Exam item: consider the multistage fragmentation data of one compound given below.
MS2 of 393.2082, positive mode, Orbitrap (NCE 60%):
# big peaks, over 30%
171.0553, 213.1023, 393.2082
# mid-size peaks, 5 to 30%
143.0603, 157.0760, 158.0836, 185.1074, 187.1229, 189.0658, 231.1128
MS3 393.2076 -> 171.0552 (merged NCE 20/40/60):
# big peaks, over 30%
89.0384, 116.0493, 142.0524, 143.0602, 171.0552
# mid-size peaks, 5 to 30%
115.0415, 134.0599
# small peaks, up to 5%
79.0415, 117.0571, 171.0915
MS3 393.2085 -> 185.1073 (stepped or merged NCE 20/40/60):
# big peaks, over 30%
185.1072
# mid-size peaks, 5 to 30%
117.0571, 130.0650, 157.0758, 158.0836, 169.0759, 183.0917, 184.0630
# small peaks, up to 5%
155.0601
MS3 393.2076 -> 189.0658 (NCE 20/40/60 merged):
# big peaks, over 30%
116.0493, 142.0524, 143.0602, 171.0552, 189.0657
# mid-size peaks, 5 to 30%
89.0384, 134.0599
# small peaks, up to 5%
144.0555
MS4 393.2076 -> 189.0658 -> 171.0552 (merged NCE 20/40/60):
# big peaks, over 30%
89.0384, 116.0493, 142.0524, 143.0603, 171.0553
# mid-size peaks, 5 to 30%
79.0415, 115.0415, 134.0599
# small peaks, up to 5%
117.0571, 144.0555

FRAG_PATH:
C23H26FN4O+ -(C13H19FN2)-> C10H7N2O+
C23H26FN4O+ -(C11H13FN2O)-> C12H13N2+
1. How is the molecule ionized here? [M+H]+
2. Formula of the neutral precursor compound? C23H25FN4O
3. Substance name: 1-(4-FLUOROPHENYL)-4-[1-PROPYL-4-(PYRIDIN-4-YL)-1H-PYRROLE-2-CARBONYL]PIPERAZINE
4. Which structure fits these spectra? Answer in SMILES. CCCn1cc(-c2ccncc2)cc1C(=O)N1CCN(c2ccc(F)cc2)CC1
